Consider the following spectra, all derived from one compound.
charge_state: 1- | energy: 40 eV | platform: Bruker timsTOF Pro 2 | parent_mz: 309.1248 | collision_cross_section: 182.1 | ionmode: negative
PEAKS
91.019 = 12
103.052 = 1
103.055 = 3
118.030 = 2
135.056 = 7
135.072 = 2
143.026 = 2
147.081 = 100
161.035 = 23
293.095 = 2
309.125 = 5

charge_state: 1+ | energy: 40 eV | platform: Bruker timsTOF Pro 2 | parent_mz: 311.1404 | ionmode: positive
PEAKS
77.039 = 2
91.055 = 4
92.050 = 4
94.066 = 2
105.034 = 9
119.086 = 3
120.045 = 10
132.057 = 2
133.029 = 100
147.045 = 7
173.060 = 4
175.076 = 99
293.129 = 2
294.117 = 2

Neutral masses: 310.1321 from 309.1248 as [M-H]-; 310.1331 from 311.1404 as [M+H]+.
{"formula": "C18H18N2O3", "fragments": "from the [M-H]- precursor, 161.035 C8H5N2O2-; 147.081 C10H11O-; 135.056 C7H7N2O-; 103.055 C8H7-; 91.019 C6H3O-", "smiles": "CC1Oc2c(C(=O)Nc3cccc(C(N)=O)c3)cccc2C1C"}
